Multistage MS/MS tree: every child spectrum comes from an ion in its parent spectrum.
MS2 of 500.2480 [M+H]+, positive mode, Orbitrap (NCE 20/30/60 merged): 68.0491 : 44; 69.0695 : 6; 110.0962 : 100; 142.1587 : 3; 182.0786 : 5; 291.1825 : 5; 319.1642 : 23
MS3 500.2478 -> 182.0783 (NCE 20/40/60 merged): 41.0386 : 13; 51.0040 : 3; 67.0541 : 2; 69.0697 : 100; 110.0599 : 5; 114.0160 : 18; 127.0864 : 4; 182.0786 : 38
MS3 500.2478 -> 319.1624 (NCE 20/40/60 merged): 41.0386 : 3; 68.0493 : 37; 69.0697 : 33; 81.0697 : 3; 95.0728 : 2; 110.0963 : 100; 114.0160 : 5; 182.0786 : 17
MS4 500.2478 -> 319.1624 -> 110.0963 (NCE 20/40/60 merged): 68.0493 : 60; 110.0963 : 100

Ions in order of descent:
C23H33F3N5O4+ -(C16H22N4O3)-> C7H11F3NO+
C23H33F3N5O4+ -(C8H11N3O2)-> C15H22F3N2O2+ -(C8H10F3NO2)-> C7H12N+
Q: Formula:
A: C23H32F3N5O4
Q: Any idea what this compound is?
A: Nirmatrelvir
Q: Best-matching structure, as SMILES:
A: CC(C)(C)C(NC(=O)C(F)(F)F)C(=O)N1CC2C(C1C(=O)NC(C#N)CC1CCNC1=O)C2(C)C
